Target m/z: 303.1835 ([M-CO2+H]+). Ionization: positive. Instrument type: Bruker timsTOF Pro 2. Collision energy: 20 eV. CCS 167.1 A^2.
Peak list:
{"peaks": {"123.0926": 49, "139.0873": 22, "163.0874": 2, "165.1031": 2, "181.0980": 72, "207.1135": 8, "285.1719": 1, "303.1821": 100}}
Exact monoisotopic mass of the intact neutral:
346.1675
Possible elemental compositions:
C9H27ClN8O2S (-1.6 ppm), C14H26N4O4S (-4.1 ppm), C17H28ClFN2S (+4.3 ppm), C15H24F2N4OS (+6.3 ppm); 53 CHNOPSFCl formulas within 10 ppm
Formula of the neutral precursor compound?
C14H26N4O4S
Product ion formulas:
207.1135 C11H15N2O2+, 181.0980 C9H13N2O2+, 139.0873 C7H11N2O+, 123.0926 C7H11N2+
In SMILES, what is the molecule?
CCS(=O)(=O)NC1CCN(C(=O)NC2CCCCNC2=O)CC1
